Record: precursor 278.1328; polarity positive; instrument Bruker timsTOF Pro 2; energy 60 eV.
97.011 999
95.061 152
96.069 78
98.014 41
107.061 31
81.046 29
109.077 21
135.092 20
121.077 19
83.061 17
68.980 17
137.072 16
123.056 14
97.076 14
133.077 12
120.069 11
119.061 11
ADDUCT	[M+H]+
NEUTRAL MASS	277.1249
CANDIDATE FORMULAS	C8H18F3N3O4 (+2.1 ppm), C14H19N3OS (+2.3 ppm), C12H21FNO3P (+4.4 ppm), C10H19N3O6 (-6.7 ppm), C16H20ClNO (+7.9 ppm); 21 CHNOPSFCl formulas within 10 ppm
FORMULA	C14H19N3OS
FRAGMENTS	107.061 C6H7N2+, 97.011 C5H5S+, 96.069 C5H8N2+, 95.061 C5H7N2+
SMILES	Cn1ccnc1C1OCCCC1NCc1ccsc1
